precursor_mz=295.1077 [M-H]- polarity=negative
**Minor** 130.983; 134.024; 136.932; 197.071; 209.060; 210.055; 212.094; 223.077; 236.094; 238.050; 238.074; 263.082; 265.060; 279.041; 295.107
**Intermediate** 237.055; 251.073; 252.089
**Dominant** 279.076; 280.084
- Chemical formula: C17H16N2O3
- Calc. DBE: 11
- Canonical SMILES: c1(-c2c(-c3ccc(O)cc3O)n[nH]c2C)ccc(OC)cc1
- MS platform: Orbitrap ID-X
- CE: 45% (normalized)
